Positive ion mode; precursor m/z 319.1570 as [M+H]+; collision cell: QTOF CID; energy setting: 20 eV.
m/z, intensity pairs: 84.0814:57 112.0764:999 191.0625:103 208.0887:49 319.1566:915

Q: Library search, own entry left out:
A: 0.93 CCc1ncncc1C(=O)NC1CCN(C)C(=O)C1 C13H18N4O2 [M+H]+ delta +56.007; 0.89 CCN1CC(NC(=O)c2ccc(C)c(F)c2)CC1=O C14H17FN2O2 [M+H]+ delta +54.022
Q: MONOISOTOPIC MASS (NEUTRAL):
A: 318.1492
Q: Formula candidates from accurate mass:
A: C9H19FN10S (-0.5 ppm), C16H19FN4O2 (+1.6 ppm), C16H27FOS2 (+3.1 ppm), C13H23ClF4N2 (+3.6 ppm), C8H24ClFN8S (-6.3 ppm); 37 CHNOPSFCl formulas within 10 ppm
Q: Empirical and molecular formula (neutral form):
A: C16H19FN4O2
Q: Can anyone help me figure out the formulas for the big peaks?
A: 208.0887 C10H11FN3O+, 191.0625 C10H8FN2O+, 112.0764 C6H10NO+, 84.0814 C5H10N+
Q: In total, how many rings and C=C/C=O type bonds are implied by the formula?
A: 9
Q: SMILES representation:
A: C1CC(C(=O)NC(c2noc(C)n2)c2ccccc2F)CCN1
